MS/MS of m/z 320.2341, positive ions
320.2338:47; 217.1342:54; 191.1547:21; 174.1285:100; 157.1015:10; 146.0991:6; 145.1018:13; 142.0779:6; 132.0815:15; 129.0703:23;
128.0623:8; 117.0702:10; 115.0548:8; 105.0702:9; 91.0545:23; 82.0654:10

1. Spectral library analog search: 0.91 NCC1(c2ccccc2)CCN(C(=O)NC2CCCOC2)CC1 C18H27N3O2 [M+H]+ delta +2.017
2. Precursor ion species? [M+H]+
3. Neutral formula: C18H29N3O2
4. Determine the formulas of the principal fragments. 217.1342 C13H17N2O+, 191.1547 C12H19N2+, 174.1285 C12H16N+, 145.1018 C11H13+, 132.0815 C9H10N+, 129.0703 C10H9+, 117.0702 C9H9+, 91.0545 C7H7+
5. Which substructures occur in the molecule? methoxy, primary amine, urea, benzene ring, piperidine
6. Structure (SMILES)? CCC(COC)NC(=O)N1CCC(CN)(c2ccccc2)CC1
7. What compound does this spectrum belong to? 4-(aminomethyl)-N-(1-methoxybutan-2-yl)-4-phenylpiperidine-1-carboxamide
8. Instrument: Bruker timsTOF Pro 2
9. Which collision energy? stepped 20/40/60 eV
10. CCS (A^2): 180.6
